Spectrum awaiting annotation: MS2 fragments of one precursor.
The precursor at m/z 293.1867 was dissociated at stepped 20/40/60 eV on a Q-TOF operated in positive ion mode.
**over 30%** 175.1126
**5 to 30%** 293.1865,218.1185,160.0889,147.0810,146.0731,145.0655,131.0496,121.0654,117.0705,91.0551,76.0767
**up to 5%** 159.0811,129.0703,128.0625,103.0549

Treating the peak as [M+H]+ leaves a neutral of 293.1867 - 1.0073 = 292.1794 Da.
Candidates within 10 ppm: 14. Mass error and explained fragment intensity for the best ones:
C16H24N2O3 +2.5 ppm, 85%
C11H25ClN6O +5.4 ppm, 45%
C10H25N6O2P +6.0 ppm, 65%
C9H21FN8O2 +7.8 ppm, 73%
C11H22F2N6O -9.9 ppm, 57%
best_formula=C16H24N2O3 ppm_error=+2.5 rdbe=6
Consistent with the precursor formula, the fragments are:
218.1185 C13H16NO2+, loss of C3H9NO
175.1126 C12H15O+, loss of C4H10N2O2
160.0889 C11H12O+, loss of C5H13N2O2
147.0810 C10H11O+, loss of C6H14N2O2
146.0731 C10H10O+, loss of C6H15N2O2
145.0655 C10H9O+, loss of C6H16N2O2
131.0496 C9H7O+, loss of C7H18N2O2
121.0654 C8H9O+, loss of C8H16N2O2
76.0767 C3H10NO+, loss of C13H15NO2
Spectrum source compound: COc1ccc2c(c1)CCCC2CNC(=O)NC(C)CO, C16H24N2O3.
